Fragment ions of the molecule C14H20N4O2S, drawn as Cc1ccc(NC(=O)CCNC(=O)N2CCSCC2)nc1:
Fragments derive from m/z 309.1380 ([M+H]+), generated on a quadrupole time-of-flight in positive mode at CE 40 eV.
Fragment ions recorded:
(92.050) 334
(104.053) 107
(109.076) 541
(130.033) 999
(135.056) 144
(145.077) 539
(163.087) 341
(206.093) 145
CCS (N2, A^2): 175.3
